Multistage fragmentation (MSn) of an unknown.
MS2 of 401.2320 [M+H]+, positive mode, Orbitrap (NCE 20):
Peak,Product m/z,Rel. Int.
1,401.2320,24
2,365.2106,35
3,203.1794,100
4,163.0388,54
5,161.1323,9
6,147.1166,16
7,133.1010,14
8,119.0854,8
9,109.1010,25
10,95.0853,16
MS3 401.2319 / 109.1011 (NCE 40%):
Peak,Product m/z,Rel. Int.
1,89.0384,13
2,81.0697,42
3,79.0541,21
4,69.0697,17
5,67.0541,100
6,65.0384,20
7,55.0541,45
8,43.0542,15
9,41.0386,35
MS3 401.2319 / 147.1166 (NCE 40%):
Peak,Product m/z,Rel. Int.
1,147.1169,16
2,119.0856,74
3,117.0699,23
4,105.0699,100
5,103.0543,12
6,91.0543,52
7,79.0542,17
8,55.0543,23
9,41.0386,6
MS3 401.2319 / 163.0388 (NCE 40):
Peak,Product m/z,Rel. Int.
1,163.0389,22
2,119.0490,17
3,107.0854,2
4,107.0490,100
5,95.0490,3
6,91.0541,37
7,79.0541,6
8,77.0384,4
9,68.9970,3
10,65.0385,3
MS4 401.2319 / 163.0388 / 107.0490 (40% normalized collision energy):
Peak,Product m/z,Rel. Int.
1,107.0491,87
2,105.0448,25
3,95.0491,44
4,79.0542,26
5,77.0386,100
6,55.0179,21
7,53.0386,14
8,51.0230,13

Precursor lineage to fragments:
C24H33O5+, minus C16H20O5 gives C8H13+
C24H33O5+, minus C13H18O5 gives C11H15+
C24H33O5+, minus C15H26O2 gives C9H7O3+, minus C2O2 gives C7H7O+
{"formula": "C24H32O5", "class": "Phenylpropanoids and polyketides > Coumarins and derivatives", "smiles": "c1cc(OCC2C(C)(O)CCC3C(C)(C)C(O)CCC23C)cc2oc(=O)ccc12", "name": "7-[(2,6-dihydroxy-2,5,5,8a-tetramethyl-3,4,4a,6,7,8-hexahydro-1H-naphthalen-1-yl)methoxy]chromen-2-one"}
